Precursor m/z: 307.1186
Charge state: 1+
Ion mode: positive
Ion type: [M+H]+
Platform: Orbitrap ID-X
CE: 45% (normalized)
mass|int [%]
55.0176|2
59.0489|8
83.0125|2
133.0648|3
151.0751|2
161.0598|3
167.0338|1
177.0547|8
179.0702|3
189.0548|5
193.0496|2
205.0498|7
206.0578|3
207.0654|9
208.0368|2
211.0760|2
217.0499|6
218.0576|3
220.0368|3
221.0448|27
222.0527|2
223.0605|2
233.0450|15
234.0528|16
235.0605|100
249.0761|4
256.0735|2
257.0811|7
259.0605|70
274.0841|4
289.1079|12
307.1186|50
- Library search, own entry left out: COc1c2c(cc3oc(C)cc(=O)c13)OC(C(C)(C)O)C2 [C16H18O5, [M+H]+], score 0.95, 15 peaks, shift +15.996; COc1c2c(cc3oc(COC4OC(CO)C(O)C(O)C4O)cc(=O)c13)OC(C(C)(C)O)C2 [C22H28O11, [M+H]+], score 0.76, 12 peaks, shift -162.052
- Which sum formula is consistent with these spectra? C16H18O6
- Looking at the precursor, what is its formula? C16H19O6+
- Major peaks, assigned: 259.0605 C14H11O5+; 235.0605 C12H11O5+; 234.0528 C12H10O5+; 233.0450 C12H9O5+; 221.0448 C11H9O5+
- NP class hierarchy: Polyketides; Chromanes
- Propose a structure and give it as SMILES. COc1c2c(cc3oc(CO)cc(=O)c13)OC(C(C)(C)O)C2
- Substance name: Cimifugin
- In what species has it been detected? Saposhnikovia divaricata, Ostericum grosseserratum and 6 more
